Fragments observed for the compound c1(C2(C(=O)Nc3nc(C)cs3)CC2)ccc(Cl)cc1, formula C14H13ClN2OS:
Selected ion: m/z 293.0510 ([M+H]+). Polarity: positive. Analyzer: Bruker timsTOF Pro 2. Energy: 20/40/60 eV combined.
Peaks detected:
89.0388, 30
115.0546, 944
116.0623, 1000
127.0327, 27
141.0121, 28
149.0158, 26
151.0314, 742
179.0262, 66
265.0562, 20
293.0515, 435
